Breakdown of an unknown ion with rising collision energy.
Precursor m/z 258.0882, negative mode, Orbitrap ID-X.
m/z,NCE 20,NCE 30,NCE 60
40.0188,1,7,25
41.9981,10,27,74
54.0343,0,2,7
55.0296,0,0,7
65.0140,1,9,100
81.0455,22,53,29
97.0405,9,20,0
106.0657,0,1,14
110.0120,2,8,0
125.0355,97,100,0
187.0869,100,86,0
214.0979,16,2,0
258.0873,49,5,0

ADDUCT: [M-H]-
FORMULA: C13H13N3O3
SMILES: Cc1ccc(NC(=O)c2cc(C(=O)O)nn2C)cc1
